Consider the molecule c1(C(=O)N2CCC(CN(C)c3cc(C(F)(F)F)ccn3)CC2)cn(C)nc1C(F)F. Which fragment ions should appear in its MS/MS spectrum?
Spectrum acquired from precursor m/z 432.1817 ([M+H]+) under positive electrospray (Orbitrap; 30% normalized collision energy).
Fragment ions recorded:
412.1750 (100) [C19H22F4N5O+]; 159.0364 (31) [C6H5F2N2O+]; 432.1815 (25) [C19H23F5N5O+]; 236.1195 (6) [C12H15FN3O+]; 141.0457 (5) [C6H6FN2O+];
257.1258 (4) [C13H16F3N2+]; 256.1256 (3) [C12H16F2N3O+]
